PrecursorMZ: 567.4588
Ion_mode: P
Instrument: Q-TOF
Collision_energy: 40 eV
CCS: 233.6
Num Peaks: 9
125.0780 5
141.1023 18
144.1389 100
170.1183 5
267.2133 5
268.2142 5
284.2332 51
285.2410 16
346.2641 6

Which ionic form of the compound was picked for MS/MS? [2M+H]+. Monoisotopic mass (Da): 283.2260. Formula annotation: C15H29N3O2. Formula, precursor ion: C30H59N6O4+. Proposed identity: N-[3-(aminomethyl)cyclopentyl]-4-(2-hydroxyethyl)azepane-1-carboxamide. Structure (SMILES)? NCC1CCC(NC(=O)N2CCCC(CCO)CC2)C1.
